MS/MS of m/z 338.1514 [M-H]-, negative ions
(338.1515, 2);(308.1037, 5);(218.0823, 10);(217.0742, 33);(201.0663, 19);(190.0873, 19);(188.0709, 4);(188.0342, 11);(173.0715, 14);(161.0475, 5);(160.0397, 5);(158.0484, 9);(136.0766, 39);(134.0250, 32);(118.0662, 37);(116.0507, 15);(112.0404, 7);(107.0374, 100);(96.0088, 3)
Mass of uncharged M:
339.1583
Which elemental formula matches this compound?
C19H21N3O3
Q: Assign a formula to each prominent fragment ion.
217.0742 C12H11NO3-, 136.0766 C8H10NO-, 134.0250 C7H4NO2-, 118.0662 C8H8N-, 107.0374 C6H5NO-
Which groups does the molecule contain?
amide; lactam; benzene ring; pyridine
Resolved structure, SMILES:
CCOc1cccc(NC(=O)C2CC(=O)N(C)C2c2cccnc2)c1
MS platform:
Bruker timsTOF Pro 2
Energy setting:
40 eV
CCS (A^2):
188.9
